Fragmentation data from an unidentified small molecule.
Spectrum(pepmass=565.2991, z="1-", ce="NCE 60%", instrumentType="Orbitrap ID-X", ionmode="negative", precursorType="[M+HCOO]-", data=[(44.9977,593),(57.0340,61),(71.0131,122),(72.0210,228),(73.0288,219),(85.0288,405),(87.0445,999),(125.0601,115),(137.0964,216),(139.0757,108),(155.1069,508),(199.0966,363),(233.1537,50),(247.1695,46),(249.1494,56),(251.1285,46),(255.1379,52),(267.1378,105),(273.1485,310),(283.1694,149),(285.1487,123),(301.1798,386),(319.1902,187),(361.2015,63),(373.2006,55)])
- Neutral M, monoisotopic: 520.3036
- What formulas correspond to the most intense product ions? 301.1798 C19H25O3-; 273.1485 C17H21O3-; 199.0966 C10H15O4-; 155.1069 C9H15O2-; 87.0445 C4H7O2-; 85.0288 C4H5O2-; 72.0210 C3H4O2-; 44.9977 CHO2-
- Write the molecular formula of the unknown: C29H44O8
- Contained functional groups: lactone, ketone, alcohol, steroid-type tetracycle
- Proposed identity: Cyasterone
- Predicted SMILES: CC1OC(=O)C(C)C1CC(O)C(C)(O)C1CCC2(O)C3=CC(=O)C4CC(O)C(O)CC4(C)C3CCC12C
- Name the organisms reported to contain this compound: Ajuga reptans, Ajuga turkestanica, Cyathula officinalis and others
